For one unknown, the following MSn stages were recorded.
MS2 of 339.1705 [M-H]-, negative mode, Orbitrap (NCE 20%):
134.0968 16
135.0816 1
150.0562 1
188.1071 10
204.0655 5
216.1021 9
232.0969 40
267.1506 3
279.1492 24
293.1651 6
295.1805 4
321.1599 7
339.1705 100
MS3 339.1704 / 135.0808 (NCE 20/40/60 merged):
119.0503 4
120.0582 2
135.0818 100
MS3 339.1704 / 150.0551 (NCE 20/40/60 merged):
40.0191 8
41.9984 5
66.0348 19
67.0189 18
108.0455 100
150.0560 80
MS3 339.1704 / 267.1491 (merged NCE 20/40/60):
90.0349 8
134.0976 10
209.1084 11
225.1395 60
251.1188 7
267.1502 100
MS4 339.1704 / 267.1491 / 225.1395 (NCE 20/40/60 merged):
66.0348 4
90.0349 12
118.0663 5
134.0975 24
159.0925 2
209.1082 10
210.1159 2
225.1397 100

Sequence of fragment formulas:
C20H23N2O3-, minus C3H4O2 gives C17H19N2O-, minus C2H2O gives C15H17N2-
- what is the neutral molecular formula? C20H24N2O3
- Structure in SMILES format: CCc1cccc(C)c1NC(=O)CC(NCc1ccccc1)C(=O)O
